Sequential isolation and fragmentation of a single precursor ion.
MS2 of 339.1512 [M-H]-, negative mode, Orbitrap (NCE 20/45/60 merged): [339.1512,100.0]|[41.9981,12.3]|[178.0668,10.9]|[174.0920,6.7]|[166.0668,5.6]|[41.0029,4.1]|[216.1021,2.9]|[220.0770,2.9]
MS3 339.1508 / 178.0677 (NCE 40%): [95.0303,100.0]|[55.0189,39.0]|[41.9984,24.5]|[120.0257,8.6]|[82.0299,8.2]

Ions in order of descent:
C20H20FN2O2-, minus C10H11NO gives C10H9FNO-
1. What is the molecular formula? C20H21FN2O2
2. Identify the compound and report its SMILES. Cc1ccc(CN2CC(C(=O)CNc3ccc(F)cc3)CC2=O)cc1
